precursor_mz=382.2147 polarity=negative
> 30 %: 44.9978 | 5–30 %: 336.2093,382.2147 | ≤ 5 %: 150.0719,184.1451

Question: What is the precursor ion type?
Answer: [M+HCOO]-
Question: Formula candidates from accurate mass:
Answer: C18H28FN3O2 (-0.2 ppm), C19H32NO2P (-1.7 ppm), C13H29ClFN7 (+2.4 ppm), C15H29F2N3O3 (-3.6 ppm); 8 CHNOPSFCl formulas within 5 ppm
Question: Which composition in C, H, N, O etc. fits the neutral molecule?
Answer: C18H28FN3O2
Question: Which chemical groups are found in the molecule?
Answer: alcohol; tertiary amine; urea; benzene ring; piperidine; aryl fluoride
Question: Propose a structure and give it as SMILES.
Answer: c1cc(C(CO)CNC(=O)NCC2CCCCN2CC)ccc1F
Question: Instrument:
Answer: Orbitrap ID-X
Question: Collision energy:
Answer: NCE 15/20/60 merged
